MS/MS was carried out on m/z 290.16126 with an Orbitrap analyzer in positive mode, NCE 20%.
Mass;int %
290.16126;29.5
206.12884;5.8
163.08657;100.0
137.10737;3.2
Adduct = [M+H]+
Precursor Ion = C14H20N5O2+
Fragments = 206.12884 C11H16N3O+, 163.08657 C9H11N2O+, 137.10737 C8H13N2+
Formula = C14H19N5O2
Rdbe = 8
Smiles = Cc1noc(C(C)NC(=O)c2c3c(nn2C)CCCC3)n1
